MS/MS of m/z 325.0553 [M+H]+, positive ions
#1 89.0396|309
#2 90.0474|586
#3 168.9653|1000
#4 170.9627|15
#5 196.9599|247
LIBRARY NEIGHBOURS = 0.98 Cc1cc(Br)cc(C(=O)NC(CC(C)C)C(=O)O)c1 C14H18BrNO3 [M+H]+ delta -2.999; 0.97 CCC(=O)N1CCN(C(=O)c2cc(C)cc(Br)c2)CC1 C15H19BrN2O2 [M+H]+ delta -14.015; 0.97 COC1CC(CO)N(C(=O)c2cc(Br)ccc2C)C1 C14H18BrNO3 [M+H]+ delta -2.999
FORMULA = C14H17BrN2O2
FRAGMENTS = 196.9599 C8H6BrO+, 168.9653 C7H6Br+, 90.0474 C7H6+, 89.0396 C7H5+
SMILES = Cc1cc(Br)ccc1C(=O)N1CC(C)C(C(N)=O)C1
INSTRUMENT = Bruker timsTOF Pro 2
COLLISION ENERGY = 60 eV
CCS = 166.2
